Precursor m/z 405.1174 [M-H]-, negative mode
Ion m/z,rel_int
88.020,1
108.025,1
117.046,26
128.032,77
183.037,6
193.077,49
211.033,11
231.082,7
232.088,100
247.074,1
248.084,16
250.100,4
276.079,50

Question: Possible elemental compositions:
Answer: C13H18F3N8O2P (+1.1 ppm), C22H16F2N4O2 (+1.3 ppm), C10H25ClFN8O2PS (+3.8 ppm), C17H19FN6O3S (+5.8 ppm); 185 CHNOPSFCl formulas within 10 ppm
Question: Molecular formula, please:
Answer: C22H16F2N4O2
Question: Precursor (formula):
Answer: C22H15F2N4O2-
Question: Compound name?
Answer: 2-{[4-(1H-1,3-benzodiazol-1-yl)phenyl]formamido}-N-(3,4-difluorophenyl)acetamide
Question: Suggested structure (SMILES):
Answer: O=C(CNC(=O)c1ccc(-n2cnc3ccccc32)cc1)Nc1ccc(F)c(F)c1
Question: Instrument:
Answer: Bruker timsTOF Pro 2
Question: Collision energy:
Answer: 40 eV
Question: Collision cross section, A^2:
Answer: 204.1
